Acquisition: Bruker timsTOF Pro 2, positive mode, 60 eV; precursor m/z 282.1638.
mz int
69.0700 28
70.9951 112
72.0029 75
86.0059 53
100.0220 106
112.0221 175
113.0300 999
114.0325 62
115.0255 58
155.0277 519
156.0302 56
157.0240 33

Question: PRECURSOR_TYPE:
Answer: [M+H]+
Question: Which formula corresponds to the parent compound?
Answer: C14H23N3OS
Question: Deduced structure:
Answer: Cc1ncc(CNC(=O)N2CCC(C(C)C)CC2)s1
